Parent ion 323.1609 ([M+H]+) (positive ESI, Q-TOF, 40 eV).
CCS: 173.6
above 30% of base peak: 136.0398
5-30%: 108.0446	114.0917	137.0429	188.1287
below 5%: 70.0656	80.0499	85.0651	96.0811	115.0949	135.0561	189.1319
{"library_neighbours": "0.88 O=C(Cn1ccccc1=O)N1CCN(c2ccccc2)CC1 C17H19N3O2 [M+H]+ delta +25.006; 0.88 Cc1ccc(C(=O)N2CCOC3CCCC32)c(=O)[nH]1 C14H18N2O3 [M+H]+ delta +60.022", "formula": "C16H22N2O5", "precursor_ion": "C16H23N2O5+", "smiles": "COC(=O)CCN(CC1CCCO1)C(=O)c1ccc(C)[nH]c1=O"}
